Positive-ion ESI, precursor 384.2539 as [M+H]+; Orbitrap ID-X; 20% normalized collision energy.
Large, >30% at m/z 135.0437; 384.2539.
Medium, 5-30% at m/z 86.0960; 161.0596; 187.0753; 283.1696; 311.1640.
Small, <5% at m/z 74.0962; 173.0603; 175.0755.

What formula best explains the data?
C24H33NO3
Write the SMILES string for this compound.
CC(C)CNC(=O)C=CC=CCCCCCCC=Cc1ccc2c(c1)OCO2
Common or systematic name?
guineensine
